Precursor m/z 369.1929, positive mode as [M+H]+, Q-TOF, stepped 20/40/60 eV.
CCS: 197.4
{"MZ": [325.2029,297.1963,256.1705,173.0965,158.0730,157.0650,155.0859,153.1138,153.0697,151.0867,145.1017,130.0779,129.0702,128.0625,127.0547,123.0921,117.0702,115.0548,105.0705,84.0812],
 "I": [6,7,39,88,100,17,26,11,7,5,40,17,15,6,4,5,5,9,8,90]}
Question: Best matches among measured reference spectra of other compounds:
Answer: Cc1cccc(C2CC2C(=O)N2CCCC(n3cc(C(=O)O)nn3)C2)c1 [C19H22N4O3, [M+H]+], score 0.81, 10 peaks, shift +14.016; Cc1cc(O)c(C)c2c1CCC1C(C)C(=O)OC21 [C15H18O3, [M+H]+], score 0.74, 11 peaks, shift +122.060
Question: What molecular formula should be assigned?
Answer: C20H24N4O3
Question: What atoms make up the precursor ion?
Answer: C20H25N4O3+
Question: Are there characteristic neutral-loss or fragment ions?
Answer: 84.0812 = tetrahydropyridinium (piperidine type)
Question: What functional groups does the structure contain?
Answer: carboxylic acid, amide, benzene ring, piperidine
Question: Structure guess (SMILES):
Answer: Cc1ccc(C2CC2C(=O)N2CCCC(n3cc(C(=O)O)nn3)C2)cc1C
